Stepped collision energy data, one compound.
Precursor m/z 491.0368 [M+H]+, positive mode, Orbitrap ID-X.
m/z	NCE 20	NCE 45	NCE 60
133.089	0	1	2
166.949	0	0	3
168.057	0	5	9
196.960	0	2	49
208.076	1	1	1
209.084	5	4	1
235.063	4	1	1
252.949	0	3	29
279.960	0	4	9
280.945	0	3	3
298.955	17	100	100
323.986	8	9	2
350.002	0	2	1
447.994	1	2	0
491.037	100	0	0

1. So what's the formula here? C22H20BrClN2O4
2. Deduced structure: COc1cc(Br)cc2cc(C(=O)N3CCN(c4ccc(C)c(Cl)c4)CC3)c(=O)oc12
